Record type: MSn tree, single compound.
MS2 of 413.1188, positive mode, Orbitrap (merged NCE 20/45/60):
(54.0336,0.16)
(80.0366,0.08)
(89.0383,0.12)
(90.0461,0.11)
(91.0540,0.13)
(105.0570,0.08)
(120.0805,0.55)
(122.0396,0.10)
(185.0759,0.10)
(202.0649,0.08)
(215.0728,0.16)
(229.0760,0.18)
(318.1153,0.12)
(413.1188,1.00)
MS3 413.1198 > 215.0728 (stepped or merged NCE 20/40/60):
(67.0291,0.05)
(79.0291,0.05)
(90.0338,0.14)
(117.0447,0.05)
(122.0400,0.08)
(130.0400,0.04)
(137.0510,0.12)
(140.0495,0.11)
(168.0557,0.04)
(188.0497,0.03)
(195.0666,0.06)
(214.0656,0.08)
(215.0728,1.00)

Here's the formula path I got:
C19H18FN6O2S+ -(C8H10N2O2S)-> C11H8FN4+
Adduct	[M+H]+
Formula	C19H17FN6O2S
Smiles	CNS(=O)(=O)c1ccc(CNc2ccc3nnc(-c4ccccc4F)n3n2)cc1
